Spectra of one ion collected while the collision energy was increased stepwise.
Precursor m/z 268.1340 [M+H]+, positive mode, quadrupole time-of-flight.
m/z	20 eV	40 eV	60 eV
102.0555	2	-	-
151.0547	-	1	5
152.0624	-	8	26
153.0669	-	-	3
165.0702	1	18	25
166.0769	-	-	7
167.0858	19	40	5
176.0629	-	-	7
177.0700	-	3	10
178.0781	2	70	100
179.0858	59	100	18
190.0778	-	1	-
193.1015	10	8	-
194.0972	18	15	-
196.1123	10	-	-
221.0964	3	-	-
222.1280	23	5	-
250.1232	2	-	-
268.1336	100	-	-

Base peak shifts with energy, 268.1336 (C17H18NO2+) first, then 178.0781 (C14H10+) at the top of the ramp.
{"formula": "C17H17NO2", "smiles": "CC(O)C(=O)N1Cc2ccccc2-c2ccccc2C1"}
